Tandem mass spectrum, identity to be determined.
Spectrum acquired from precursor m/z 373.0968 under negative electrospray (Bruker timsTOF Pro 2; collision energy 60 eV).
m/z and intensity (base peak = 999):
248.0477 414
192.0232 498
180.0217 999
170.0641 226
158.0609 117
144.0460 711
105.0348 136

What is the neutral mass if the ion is [M+HCOO]-? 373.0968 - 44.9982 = 328.0986 Da.
Mass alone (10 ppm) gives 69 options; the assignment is C15H18ClFN2O3, error -1.2 ppm, RDBE 7.
Observed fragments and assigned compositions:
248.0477 C13H11ClNO2-, loss of C3H8FNO3
180.0217 C9H7ClNO-, loss of C7H12FNO4
158.0609 C10H8NO-, loss of C6H11ClFNO4
144.0460 C9H6NO-, loss of C7H13ClFNO4
Observed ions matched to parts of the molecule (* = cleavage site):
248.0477 *c1c(C(=O)N2CCCC(*)(O)C2)ccc(C)c1Cl
These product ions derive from Cc1ccc(C(=O)N2CCCC(O)(CC(N)=O)C2)c(F)c1Cl, molecular formula C15H18ClFN2O3.
